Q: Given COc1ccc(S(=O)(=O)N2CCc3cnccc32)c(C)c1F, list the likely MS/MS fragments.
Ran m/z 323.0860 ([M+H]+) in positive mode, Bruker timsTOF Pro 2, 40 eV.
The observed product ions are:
mz | 92.050 | 93.058 | 119.061 | 120.069 | 139.056 | 323.086
int | 0.030 | 0.657 | 1.000 | 0.469 | 0.058 | 0.039
assignment | - | - | - | C7H8N2+ | C8H8FO+ | C15H16FN2O3S+
